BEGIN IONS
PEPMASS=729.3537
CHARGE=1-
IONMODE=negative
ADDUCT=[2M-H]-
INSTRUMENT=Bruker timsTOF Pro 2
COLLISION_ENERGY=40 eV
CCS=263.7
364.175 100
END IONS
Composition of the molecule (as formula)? C20H25F2NO3.
